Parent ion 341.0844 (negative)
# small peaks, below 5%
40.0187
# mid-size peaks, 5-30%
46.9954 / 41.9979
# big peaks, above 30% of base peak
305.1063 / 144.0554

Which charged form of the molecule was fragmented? [M+Cl]-. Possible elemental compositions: C14H18N4O2S (-0.2 ppm), C12H12F2N8 (-1.0 ppm), C12H20FN2O4P (+1.7 ppm), C11H19FN4O3S (-3.9 ppm), C8H21Cl2FN6O (+3.9 ppm); 22 CHNOPSFCl formulas within 5 ppm. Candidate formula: C14H18N4O2S. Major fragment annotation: 305.1063 C14H17N4O2S-; 46.9954 CH3S-; 41.9979 CNO-. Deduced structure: CSCCC(CO)NC(=O)c1cc(-c2ccccn2)n[nH]1. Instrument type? Orbitrap ID-X. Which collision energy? stepped or merged NCE 15/20/60.
